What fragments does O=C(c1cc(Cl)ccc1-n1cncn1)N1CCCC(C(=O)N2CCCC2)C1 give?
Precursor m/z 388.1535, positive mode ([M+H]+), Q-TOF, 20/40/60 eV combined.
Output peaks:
123.9957 <17%>;
151.9905 <3%>;
179.0015 <4%>;
206.0125 <100%>;
370.1442 <13%>;
388.1541 <28%>
CCS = 188.1
